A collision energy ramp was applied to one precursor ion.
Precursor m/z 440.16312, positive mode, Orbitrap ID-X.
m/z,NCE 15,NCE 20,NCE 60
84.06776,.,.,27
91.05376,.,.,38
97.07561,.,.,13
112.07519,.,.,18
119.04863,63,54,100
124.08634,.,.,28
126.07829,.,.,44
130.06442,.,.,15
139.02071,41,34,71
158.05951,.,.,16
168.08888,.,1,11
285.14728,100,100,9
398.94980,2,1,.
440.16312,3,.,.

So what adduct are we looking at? [M+H]+
Annotated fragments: 139.02071 C7H7OS+, 130.06442 C9H8N+, 126.07829 C6H10N2O+, 112.07519 C6H10NO+, 97.07561 C5H9N2+, 91.05376 C7H7+, 84.06776 C4H8N2+
Give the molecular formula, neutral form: C23H25N3O4S
Give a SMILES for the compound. CC(=O)N1CCN(c2oc(-c3ccccc3C)nc2S(=O)(=O)c2ccc(C)cc2)CC1
